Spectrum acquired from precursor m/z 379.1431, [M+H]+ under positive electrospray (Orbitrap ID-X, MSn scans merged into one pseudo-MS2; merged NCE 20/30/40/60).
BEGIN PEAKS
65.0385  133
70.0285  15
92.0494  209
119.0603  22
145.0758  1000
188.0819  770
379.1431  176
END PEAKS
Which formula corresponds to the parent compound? C17H22N4O4S. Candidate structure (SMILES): CC(NC(=O)N1CCOC2(CCS(=O)(=O)C2)C1)c1nc2ccccc2[nH]1.
